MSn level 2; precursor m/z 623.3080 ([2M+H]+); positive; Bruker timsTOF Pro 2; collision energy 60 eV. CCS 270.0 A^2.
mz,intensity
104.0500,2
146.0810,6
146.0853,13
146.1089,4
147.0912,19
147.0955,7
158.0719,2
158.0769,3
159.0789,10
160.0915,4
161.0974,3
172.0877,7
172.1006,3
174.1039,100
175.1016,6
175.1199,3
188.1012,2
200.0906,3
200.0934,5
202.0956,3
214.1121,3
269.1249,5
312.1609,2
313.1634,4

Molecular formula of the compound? C15H17N7O
Which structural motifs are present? aniline nitrogen, benzene ring
Which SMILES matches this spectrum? Cc1ccc(NCc2noc(C3CC3)n2)cc1-n1nnnc1C
